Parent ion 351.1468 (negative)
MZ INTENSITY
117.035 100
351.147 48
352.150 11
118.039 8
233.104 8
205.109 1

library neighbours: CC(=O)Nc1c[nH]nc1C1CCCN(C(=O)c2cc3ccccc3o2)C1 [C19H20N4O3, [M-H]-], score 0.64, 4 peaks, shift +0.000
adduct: [M-H]-
formula: C19H20N4O3
smiles: c1cn(C)c(C2C(CNC(=O)c3cc4ccccc4o3)CC(=O)N2C)n1
instrument: Bruker timsTOF Pro 2
collision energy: stepped 20/40/60 eV
ccs: 188.2
